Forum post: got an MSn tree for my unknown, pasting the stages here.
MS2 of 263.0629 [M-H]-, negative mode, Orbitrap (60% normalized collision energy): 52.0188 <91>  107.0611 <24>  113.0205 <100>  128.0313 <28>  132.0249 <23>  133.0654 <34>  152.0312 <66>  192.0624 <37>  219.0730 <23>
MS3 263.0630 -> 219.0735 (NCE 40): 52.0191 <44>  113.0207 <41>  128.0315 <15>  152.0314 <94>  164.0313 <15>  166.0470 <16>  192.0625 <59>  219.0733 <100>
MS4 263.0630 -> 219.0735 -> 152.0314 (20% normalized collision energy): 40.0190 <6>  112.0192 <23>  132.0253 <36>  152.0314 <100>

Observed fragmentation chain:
C13H9F2N2O2- -(CO2)-> C12H9F2N2-
Deduce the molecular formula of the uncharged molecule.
C13H10F2N2O2
Propose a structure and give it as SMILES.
O=C(O)c1nn(-c2ccc(F)c(F)c2)c2c1CCC2
Molecule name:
1-(3,4-difluorophenyl)-1H,4H,5H,6H-cyclopenta[c]pyrazole-3-carboxylic acid
